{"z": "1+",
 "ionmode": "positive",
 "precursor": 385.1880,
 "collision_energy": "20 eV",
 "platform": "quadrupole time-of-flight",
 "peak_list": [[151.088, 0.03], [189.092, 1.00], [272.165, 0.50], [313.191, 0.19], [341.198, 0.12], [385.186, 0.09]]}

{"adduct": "[M+H]+", "neutral_mass": "384.1798", "candidate_formulas": "C20H24N4O4 (+2.5 ppm), C11H29N8O3PS (-3.6 ppm), C17H28ClF3N2O2 (+4.1 ppm), C16H20N10O2 (+9.5 ppm); 82 CHNOPSFCl formulas within 10 ppm", "formula": "C20H24N4O4", "neutral_losses": "CO2 (carbon dioxide) to 341.198", "groups": "carboxylic acid; amide; benzene ring; piperidine", "smiles": "O=C(O)c1cn(C2CCCN(C(=O)c3ccc(C4CCOCC4)cc3)C2)nn1", "name": "1-{1-[4-(oxan-4-yl)benzoyl]piperidin-3-yl}-1H-1,2,3-triazole-4-carboxylic acid"}
